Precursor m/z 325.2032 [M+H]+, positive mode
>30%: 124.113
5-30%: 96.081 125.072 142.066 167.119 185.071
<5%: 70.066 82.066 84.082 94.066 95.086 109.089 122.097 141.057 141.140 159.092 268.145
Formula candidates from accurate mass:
C19H24N4O (+2.8 ppm), C13H26F2N4O3 (-4.2 ppm), C18H28O5 (+6.9 ppm), C13H29ClN4O3 (+9.6 ppm); 23 CHNOPSFCl formulas within 10 ppm
Molecular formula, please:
C19H24N4O
Which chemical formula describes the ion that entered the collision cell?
C19H25N4O+
Enter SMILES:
c12ccc(CNC(=O)NC3CCN(CC=C)CC3)cc1cccn2
Record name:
3-[1-(prop-2-en-1-yl)piperidin-4-yl]-1-[(quinolin-6-yl)methyl]urea
Instrument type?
Bruker timsTOF Pro 2
Which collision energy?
40 eV
CCS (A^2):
181.2
